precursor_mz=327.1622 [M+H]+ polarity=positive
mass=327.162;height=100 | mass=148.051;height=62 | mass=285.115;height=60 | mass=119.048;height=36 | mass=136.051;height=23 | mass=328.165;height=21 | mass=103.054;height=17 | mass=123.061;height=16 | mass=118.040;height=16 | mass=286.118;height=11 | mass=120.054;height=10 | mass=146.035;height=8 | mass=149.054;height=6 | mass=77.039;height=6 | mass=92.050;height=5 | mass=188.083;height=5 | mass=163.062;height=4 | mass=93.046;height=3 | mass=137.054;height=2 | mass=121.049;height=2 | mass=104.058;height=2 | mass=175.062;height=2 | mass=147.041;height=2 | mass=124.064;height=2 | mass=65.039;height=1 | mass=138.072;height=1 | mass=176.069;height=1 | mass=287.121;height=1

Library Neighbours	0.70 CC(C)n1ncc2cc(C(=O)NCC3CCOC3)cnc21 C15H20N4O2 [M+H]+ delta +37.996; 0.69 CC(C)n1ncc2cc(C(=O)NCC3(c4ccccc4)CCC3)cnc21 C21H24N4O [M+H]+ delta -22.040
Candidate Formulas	C15H28F2OS2 (-0.1 ppm), C18H19FN4O (+1.9 ppm), C17H24ClFN2O (-3.7 ppm), C12H24ClFN4O3 (+8.7 ppm), C9H23ClN8O3 (-9.9 ppm); 40 CHNOPSFCl formulas within 10 ppm
Formula	C18H19FN4O
Precursor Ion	C18H20FN4O+
Diagnostic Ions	77.039 = phenyl
Name	N-[2-(4-fluorophenyl)ethyl]-1-(propan-2-yl)-1H-pyrazolo[3,4-b]pyridine-5-carboxamide
Smiles	CC(C)n1ncc2cc(C(=O)NCCc3ccc(F)cc3)cnc21
Instrument	Bruker timsTOF Pro 2
Collision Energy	20/40/60 eV combined
Ccs	181.2
